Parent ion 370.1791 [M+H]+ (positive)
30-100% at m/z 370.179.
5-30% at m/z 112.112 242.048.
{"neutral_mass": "369.1722", "formula": "C17H27N3O4S", "precursor_ion": "C17H28N3O4S+", "fragments": "242.048 C10H12NO4S+; 112.112 C7H14N+", "class": "Benzene and substituted derivatives / Benzoic acids and derivatives", "smiles": "CCN1CCCC1CNC(=O)c1cc(S(=O)(=O)CC)c(N)cc1OC", "name": "amisulpride", "instrument": "Orbitrap ID-X", "collision_energy": "NCE 20%"}
